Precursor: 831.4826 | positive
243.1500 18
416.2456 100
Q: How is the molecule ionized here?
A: [2M+H]+
Q: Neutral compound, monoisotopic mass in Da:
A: 415.2372
Q: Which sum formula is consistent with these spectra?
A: C25H29N5O
Q: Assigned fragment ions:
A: 416.2456 C25H30N5O+, 243.1500 C15H19N2O+
Q: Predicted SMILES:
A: Cn1cc(NC(=O)N2CCC3(CCN(Cc4ccccc4)C3)C2)c(-c2ccccc2)n1
Q: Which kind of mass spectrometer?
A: Bruker timsTOF Pro 2
Q: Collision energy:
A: stepped 20/40/60 eV
Q: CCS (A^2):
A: 283.3
